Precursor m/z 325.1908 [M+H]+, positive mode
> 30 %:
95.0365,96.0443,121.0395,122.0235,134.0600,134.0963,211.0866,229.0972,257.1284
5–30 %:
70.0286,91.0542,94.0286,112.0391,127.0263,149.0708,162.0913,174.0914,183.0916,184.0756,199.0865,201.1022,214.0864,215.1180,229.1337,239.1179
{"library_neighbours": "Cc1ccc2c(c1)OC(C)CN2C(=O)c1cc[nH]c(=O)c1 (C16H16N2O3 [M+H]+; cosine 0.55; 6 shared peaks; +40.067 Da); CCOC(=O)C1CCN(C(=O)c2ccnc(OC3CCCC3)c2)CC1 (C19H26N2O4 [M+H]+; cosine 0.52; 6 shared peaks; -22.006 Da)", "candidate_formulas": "C20H24N2O2 (-0.8 ppm), C17H28ClF3 (+1.1 ppm), C11H26FN6O2P (-1.1 ppm), C12H28N4O4S (+1.2 ppm), C15H27F3N2S (-3.6 ppm); 13 CHNOPSFCl formulas within 5 ppm", "formula": "C20H24N2O2", "fragments": "257.1284 C15H17N2O2+; 134.0963 C9H12N+; 122.0235 C6H4NO2+", "smiles": "CCN(C(=O)c1ccnc(OC2CCCC2)c1)c1ccccc1C", "instrument": "Orbitrap ID-X", "collision_energy": "NCE 60%"}
